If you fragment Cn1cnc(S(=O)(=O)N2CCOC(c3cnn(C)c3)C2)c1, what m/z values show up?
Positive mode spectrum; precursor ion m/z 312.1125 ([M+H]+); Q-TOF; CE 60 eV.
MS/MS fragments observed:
68.050	60	C4H6N+
80.050	117	C5H6N+
81.045	999	C4H5N2+
82.053	813	C4H6N2+
83.061	792	C4H7N2+
92.050	42	C6H6N+
93.045	60	C5H5N2+
95.061	491	C5H7N2+
96.068	80	C5H8N2+
105.045	116	C6H5N2+
107.060	293	C6H7N2+
108.068	96	C6H8N2+
109.076	266	C6H9N2+
111.055	284	C5H7N2O+
119.060	57	C7H7N2+
120.056	58	C6H6N3+
121.063	64
134.071	124	C7H8N3+
136.087	110	C7H10N3+
175.098	43
Ion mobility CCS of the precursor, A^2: 166.7
